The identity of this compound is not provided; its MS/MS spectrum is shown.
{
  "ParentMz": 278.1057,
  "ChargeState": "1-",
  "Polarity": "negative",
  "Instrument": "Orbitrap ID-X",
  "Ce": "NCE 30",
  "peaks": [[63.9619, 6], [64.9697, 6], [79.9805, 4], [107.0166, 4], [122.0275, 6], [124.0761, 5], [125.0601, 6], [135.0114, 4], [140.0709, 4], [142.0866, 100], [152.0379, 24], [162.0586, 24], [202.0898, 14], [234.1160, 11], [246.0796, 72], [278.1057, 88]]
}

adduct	[M-H]-
formula	C11H21NO5S
smiles	C1CC(C(=O)O)CCC1NS(=O)(=O)C(C)COC
